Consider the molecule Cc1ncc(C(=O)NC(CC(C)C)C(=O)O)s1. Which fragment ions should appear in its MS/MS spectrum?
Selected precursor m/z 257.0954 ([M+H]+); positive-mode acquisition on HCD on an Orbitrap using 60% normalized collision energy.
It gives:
42.034;2.5 C2H4N+
58.995;73.2
98.006;2.8 C4H4NS+
99.014;4.6 C4H5NS+
100.021;100.0 C4H6NS+
114.001;2.0 C4H4NOS+
128.016;4.3 C5H6NOS+
155.027;13.6 C6H7N2OS+
211.091;3.6 C10H15N2OS+
